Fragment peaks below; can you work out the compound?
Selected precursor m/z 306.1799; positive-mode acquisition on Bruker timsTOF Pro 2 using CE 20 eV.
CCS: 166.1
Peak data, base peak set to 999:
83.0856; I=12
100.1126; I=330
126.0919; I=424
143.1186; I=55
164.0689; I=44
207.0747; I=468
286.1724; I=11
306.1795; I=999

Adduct [M+H]+ -> M = 306.1799 - 1.0073 = 305.1726 Da
Taking C14H22F3N3O from the 16 candidates at 10 ppm (+3.7 ppm error, RDBE 4).
Working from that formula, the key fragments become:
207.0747 C8H10F3N2O+, loss of C6H13N
164.0689 C7H9F3N+, loss of C7H14N2O
143.1186 C7H15N2O+, loss of C7H8F3N
126.0919 C7H12NO+, loss of C7H11F3N2
100.1126 C6H14N+, loss of C8H9F3N2O
The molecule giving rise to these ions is CC1CCN(C(=O)NCC23CNCC2(C(F)(F)F)C3)CC1 (C14H22F3N3O).
Without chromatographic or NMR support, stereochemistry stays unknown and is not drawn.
